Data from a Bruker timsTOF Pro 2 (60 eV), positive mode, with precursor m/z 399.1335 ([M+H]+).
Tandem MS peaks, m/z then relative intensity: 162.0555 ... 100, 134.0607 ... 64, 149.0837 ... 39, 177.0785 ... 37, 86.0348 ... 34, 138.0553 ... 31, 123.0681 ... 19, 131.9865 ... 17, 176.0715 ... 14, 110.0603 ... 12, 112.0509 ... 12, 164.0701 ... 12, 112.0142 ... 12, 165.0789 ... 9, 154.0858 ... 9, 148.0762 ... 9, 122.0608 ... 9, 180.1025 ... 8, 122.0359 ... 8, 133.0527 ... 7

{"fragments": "162.0555 C9H8NO2+; 134.0607 C8H8NO+; 86.0348 C2H4N3O+", "formula": "C16H22N4O6S", "rdbe": "8", "smiles": "CCCn1c(O)nnc1S(=O)(=O)C(C)C(=O)Nc1ccc(OC)c(OC)c1"}
